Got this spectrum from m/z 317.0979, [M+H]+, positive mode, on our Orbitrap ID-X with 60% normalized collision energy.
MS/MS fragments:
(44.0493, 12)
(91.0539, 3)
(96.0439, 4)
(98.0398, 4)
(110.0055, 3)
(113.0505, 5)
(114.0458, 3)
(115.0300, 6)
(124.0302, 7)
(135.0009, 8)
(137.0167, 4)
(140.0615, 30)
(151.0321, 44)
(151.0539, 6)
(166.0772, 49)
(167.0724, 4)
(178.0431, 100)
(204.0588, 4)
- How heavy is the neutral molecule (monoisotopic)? 316.0906
- So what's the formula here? C14H13FN6S
- Structural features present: piperazine, thiophene, pyrimidine, aryl fluoride
- What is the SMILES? Fc1cnc(N2CCN(c3ncnc4sccc34)CC2)nc1
